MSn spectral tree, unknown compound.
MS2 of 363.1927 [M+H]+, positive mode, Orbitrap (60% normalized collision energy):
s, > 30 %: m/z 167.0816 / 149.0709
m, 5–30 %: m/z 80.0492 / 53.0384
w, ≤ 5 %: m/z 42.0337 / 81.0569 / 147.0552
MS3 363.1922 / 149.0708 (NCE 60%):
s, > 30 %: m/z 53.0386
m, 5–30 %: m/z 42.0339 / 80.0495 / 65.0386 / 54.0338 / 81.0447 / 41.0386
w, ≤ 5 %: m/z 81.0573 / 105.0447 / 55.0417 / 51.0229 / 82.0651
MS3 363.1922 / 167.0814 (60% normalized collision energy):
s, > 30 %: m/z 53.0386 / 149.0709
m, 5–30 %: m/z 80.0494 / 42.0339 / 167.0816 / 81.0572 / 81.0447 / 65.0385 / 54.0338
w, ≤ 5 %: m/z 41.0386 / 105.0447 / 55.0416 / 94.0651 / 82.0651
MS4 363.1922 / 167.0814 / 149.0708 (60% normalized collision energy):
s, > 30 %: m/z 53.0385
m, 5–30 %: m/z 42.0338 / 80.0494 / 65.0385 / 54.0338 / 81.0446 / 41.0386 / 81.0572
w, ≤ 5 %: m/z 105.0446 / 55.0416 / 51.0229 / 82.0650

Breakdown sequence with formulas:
C20H23N6O+, minus C12H14N4 gives C8H9N2O+
- So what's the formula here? C20H22N6O
- Structure, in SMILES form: Cn1nc(C(=O)Nc2nc3ccccc3nc2N2CCCC2)cc1C1CC1
